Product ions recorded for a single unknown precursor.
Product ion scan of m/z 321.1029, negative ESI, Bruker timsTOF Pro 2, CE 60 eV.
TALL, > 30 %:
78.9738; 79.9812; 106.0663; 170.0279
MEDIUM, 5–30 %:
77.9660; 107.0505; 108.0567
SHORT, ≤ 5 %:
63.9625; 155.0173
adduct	[M-H]-
formula	C14H18N4O3S
smiles	Cc1ccccc1S(=O)(=O)NCC1CCOC1c1ncn[nH]1
